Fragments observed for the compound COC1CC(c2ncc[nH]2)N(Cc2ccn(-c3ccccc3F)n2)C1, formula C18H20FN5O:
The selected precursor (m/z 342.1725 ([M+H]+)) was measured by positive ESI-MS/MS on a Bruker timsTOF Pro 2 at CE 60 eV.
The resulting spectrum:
TALL (30-100%): 135.049,175.067 [C10H8FN2+]
MEDIUM (5-30%): 95.030 [C6H4F+],122.041,128.051,134.041,146.044,148.057
Collision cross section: 178.1
